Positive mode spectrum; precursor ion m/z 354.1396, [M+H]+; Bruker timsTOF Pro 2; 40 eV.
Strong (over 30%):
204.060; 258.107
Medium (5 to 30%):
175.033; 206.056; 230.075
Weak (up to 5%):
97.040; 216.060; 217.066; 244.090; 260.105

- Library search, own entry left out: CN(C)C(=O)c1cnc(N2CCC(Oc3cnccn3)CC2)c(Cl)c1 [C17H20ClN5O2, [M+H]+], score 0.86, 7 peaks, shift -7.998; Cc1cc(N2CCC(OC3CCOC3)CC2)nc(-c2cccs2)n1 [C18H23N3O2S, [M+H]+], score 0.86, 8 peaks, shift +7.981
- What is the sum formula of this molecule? C18H19N5OS
- Major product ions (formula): 258.107 C14H16N3S+; 230.075 C12H12N3S+; 204.060 C10H10N3S+; 175.033 C9H7N2S+
- What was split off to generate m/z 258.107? C4H4N2O
- Which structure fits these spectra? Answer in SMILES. Cc1cc(N2CCC(Oc3cnccn3)CC2)nc(-c2cccs2)n1
